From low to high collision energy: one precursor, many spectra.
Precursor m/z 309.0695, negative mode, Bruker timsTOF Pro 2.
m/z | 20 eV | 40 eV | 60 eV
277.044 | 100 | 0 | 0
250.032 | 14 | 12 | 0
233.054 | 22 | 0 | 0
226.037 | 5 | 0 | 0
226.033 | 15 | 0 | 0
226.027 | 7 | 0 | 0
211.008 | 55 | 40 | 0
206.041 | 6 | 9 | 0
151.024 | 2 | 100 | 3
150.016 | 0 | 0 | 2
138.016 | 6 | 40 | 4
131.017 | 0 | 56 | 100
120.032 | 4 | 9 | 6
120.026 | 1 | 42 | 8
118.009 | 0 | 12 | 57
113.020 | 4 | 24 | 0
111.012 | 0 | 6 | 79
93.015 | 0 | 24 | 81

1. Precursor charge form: [M-H]-
2. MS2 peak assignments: 277.044 C13H7F2N2O3-, 250.032 C12H6F2NO3-, 233.054 C12H7F2N2O-, 226.033 C10H6F2NO3-, 211.008 C9H3F2NO3-, 151.024 C8H3F2N-, 138.016 C7H2F2N-, 120.026 C7H3FN-
3. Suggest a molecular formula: C14H12F2N2O4
4. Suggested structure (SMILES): c1(F)ccc(F)c(C(NC(=O)c2cc(C)no2)C(=O)OC)c1
